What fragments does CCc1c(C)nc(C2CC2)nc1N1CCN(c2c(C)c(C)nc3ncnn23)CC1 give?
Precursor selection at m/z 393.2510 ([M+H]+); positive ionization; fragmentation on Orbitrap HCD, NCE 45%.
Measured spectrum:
m/z 393.2508 intensidad 286 [C21H29N8+]; m/z 306.1601 intensidad 86; m/z 231.1608 intensidad 50 [C13H19N4+]; m/z 230.1652 intensidad 999 [C14H20N3+]; m/z 216.1247 intensidad 30 [C11H14N5+]; m/z 204.1496 intensidad 413 [C12H18N3+]; m/z 200.1181 intensidad 37 [C12H14N3+]; m/z 190.1087 intensidad 297 [C9H12N5+]; m/z 163.1230 intensidad 26 [C10H15N2+]; m/z 163.0977 intensidad 25; m/z 142.1226 intensidad 189; m/z 100.0756 intensidad 109
